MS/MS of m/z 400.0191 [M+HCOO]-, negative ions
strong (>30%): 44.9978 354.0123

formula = C18H14BrNO2
fragments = 354.0123 C18H13BrNO2-
smiles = O=C(NCc1ccccc1)C1=Cc2cc(Br)ccc2OC=C1
instrument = Orbitrap ID-X
collision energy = merged NCE 15/20/60
